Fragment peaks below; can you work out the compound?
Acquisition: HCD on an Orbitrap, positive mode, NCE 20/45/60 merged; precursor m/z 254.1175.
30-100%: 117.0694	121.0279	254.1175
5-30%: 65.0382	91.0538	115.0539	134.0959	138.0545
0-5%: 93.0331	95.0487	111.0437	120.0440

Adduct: [M+H]+
Neutral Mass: 253.1103
Precursor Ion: C16H16NO2+
Formula: C16H15NO2
Smiles: Oc1ccccc1C1=NC(Cc2ccccc2)CO1
